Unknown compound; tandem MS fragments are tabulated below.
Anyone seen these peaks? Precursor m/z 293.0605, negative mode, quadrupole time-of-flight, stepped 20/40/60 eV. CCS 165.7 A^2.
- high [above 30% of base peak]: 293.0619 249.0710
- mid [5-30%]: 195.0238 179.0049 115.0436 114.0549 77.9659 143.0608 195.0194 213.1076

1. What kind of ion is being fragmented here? [M-H]-
2. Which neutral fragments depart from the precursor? CO2 (carbon dioxide) to 249.0710
3. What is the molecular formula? C13H14N2O4S
4. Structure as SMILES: c12ccccc1[nH]cc2S(=O)(=O)N1CCC(C(=O)O)C1
